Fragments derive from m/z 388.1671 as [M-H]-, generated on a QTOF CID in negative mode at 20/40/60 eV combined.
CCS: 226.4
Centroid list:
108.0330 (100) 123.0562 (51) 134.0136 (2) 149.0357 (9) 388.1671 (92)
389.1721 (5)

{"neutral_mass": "389.1739", "precursor_ion": "C23H22N3O3-", "fragments": "149.0357 C7H5N2O2-; 123.0562 C6H7N2O-; 108.0330 C5H4N2O-", "formula": "C23H23N3O3", "rdbe": "14", "groups": "amide; benzene ring; pyridine", "smiles": "Cn1cc(NC(=O)C(=O)NC(CCc2ccccc2)c2ccccc2)ccc1=O"}
